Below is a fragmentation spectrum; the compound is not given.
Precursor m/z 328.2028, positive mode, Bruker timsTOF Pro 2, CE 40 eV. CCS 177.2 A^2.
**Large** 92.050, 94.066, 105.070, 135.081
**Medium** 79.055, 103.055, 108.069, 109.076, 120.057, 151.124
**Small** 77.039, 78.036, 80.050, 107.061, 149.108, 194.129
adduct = [M+H]+
formula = C19H25N3O2
smiles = c1(CN(C(=O)NC(C)c2ccccc2OC)C(C)C)cccnc1
